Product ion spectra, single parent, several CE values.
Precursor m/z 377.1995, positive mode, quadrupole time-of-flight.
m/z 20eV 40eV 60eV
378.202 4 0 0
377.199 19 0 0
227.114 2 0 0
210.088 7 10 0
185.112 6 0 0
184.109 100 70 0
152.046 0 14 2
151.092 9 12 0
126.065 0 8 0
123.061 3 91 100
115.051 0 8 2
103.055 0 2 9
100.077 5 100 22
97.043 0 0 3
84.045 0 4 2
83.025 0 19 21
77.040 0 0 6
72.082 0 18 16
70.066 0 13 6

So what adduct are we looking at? [M+H]+
Give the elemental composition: C19H25FN4O3
What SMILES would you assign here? Cc1noc(C2CN(C(=O)NC(C)Cc3ccc(F)cc3C)CC(C)O2)n1
